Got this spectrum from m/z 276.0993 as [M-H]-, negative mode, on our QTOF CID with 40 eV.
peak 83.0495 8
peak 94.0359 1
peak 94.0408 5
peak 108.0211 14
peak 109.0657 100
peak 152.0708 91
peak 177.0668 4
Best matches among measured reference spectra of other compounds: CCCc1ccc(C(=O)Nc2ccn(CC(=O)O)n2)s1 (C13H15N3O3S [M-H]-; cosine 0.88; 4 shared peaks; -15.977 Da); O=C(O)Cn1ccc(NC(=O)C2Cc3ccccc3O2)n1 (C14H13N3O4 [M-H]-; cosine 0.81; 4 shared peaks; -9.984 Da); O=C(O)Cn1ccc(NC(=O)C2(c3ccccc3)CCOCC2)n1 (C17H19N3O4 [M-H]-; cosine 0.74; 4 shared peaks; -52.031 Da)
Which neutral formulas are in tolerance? C13H15N3O4 (+1.2 ppm), C14H11N7 (-3.7 ppm), C12H18F2NO2P (+8.1 ppm); 21 CHNOPSFCl formulas within 10 ppm
Q: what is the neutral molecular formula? C13H15N3O4
Which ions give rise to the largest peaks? 152.0708 C8H10NO2-, 109.0657 C7H9O-, 108.0211 C4H2N3O-
Structure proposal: CC(C)c1ccoc1C(=O)Nc1ccn(CC(=O)O)n1
